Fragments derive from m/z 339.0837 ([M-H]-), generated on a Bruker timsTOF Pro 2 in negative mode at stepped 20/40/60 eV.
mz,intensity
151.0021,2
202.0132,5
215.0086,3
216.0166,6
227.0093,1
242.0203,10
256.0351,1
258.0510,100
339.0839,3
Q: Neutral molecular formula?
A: C16H13FN6S
Q: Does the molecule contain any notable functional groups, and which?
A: aniline nitrogen; benzene ring; thiophene; pyrimidine; aryl fluoride
Q: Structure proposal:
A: CN(Cc1nnc[nH]1)c1ncnc2scc(-c3ccc(F)cc3)c12
Q: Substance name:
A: 5-(4-fluorophenyl)-N-methyl-N-[(4H-1,2,4-triazol-3-yl)methyl]thieno[2,3-d]pyrimidin-4-amine
